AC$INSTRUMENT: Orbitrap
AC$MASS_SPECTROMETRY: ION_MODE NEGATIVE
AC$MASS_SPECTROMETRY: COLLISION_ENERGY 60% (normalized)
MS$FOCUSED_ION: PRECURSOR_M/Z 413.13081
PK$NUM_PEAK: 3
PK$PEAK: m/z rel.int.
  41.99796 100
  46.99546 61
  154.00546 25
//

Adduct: [M-H]-
Formula: C19H27ClN2O4S
Fragments: 46.99546 CH3S-, 41.99796 CNO-
Diagnostic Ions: 41.99796 = cyanate
Smiles: COC(=O)C(CCSC)NC(=O)C(CC(C)C)NC(=O)c1ccc(Cl)cc1
